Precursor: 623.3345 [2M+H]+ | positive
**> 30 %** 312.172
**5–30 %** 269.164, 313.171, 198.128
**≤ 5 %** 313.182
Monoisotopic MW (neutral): 311.1634
Chemical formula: C18H21N3O2
Fragment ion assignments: 312.172 C18H22N3O2+; 269.164 C17H21N2O+; 198.128 C14H16N+
Predicted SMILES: Cc1cccc(-c2cccc(CNC(=O)C(C)NC(N)=O)c2)c1
Instrument: Bruker timsTOF Pro 2
CE: 20 eV
Collision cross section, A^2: 240.6
